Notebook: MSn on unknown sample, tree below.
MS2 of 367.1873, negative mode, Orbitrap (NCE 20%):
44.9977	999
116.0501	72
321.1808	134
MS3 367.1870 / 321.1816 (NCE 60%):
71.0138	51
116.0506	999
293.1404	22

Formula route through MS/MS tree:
C18H27N2O6-, minus CH2O2 gives C17H25N2O4-
adduct: [M+HCOO]-
formula: C17H26N2O4
smiles: COCC(O)CN(CCO)CC(O)Cn1ccc2ccccc21
name: 1-[(2-HYDROXY-3-METHOXYPROPYL)(2-HYDROXYETHYL)AMINO]-3-(1H-INDOL-1-YL)PROPAN-2-OL
